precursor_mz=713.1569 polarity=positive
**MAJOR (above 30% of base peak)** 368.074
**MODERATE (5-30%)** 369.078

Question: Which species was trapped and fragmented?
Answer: [2M+Na]+
Question: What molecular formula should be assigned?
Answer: C18H16FNO3S
Question: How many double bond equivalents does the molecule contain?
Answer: 11
Question: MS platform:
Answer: Bruker timsTOF Pro 2
Question: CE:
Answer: stepped 20/40/60 eV
Question: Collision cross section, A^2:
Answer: 248.8
